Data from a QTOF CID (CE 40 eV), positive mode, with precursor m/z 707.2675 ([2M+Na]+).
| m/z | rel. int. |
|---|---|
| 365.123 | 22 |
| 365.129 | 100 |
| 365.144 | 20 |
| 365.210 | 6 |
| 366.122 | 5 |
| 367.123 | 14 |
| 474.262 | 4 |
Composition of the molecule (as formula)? C19H22N2O2S.
